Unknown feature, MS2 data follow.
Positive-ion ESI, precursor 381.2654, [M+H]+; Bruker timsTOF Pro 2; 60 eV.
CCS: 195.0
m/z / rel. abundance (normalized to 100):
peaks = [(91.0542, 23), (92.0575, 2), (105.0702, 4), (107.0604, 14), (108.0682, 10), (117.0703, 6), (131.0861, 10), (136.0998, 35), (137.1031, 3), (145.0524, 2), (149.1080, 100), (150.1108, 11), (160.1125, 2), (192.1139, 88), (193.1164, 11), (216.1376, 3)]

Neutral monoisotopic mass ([M+H]+): 381.2654 - 1.0073 = 380.2581 Da
27 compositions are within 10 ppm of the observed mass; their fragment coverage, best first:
C23H32N4O +1.3 ppm, 92%
C20H33FN4O2 -1.7 ppm, 92%
C20H36N4OS -7.5 ppm, 92%
C21H37N2O2P -3.0 ppm, 64%
C16H29FN10 +5.4 ppm, 64%
Tie-break: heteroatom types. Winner C23H32N4O (+1.3 ppm, RDBE 10); runner-up C20H33FN4O2 needs more element kinds.
My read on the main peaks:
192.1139 C10H14N3O+, loss of C13H19N
149.1080 C9H13N2+, loss of C14H20N2O
136.0998 C8H12N2+, loss of C15H21N2O
131.0861 C10H11+, loss of C13H22N4O
108.0682 C6H8N2+, loss of C17H25N2O
107.0604 C6H7N2+, loss of C17H26N2O
91.0542 C7H7+, loss of C16H26N4O; benzyl/tropylium
Each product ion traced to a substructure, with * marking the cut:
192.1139 *C(=O)NCCc1cn2c(n1)CCCC2
149.1080 *CCc1cn2c(n1)CCCC2
136.0998 *Cc1cn2c(n1)CCCC2
131.0861 *C(*)C(CC)c1ccccc1
The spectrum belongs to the C23H32N4O compound CCC(c1ccccc1)C1CCCN1C(=O)NCCc1cn2c(n1)CCCC2.
